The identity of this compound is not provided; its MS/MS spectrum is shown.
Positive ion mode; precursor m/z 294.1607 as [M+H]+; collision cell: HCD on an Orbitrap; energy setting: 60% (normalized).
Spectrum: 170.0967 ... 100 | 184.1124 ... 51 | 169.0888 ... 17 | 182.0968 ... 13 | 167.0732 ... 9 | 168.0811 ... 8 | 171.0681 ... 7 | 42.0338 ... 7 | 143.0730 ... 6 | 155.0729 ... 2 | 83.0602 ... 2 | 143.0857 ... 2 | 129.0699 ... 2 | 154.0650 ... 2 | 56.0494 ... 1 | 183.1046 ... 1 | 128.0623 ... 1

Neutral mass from [M+H]+: 294.1607 - 1.0073 = 293.1534 Da.
Searched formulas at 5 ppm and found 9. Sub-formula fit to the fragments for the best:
C15H20FN3O2 -1.8 ppm, 86%
C18H19N3O +2.1 ppm, 100%
C8H17F2N9O +3.4 ppm, 96%
C16H24NO2P -3.6 ppm, 85%
C8H20FN9S -4.2 ppm, 93%
Preferred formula C18H19N3O -- +2.1 ppm, RDBE 11, strongest fragment support.
Reading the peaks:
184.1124 C13H14N+, loss of C5H6N2O
182.0968 C13H12N+, loss of C5H8N2O
170.0967 C12H12N+, loss of C6H8N2O
169.0888 C12H11N+, loss of C6H9N2O
167.0732 C12H9N+, loss of C6H11N2O
Identify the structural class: Indoles and derivatives / Carbazoles
Here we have ondansetron, C18H19N3O, whose SMILES is Cc1nccn1CC1CCc2c(c3ccccc3n2C)C1=O.
Note: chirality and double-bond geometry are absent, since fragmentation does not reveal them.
